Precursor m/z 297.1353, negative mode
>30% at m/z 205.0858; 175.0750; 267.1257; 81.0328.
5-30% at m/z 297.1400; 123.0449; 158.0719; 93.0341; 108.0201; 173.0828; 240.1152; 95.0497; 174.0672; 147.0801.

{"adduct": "[M-H]-", "formula": "C16H18N4O2", "smiles": "O=C(Nc1cnn(Cc2ccncc2)c1)C1CC12CCOC2", "instrument": "Orbitrap ID-X", "collision_energy": "30% (normalized)"}
